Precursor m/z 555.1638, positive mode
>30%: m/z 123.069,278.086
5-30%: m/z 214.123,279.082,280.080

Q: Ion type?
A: [2M+H]+
Q: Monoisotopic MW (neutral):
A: 277.0773
Q: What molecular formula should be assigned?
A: C14H15NO3S
Q: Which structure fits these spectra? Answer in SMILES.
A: Cn1ccc(CS(=O)(=O)Cc2ccccc2)cc1=O
Q: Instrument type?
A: Bruker timsTOF Pro 2
Q: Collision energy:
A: 40 eV
Q: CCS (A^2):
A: 220.0
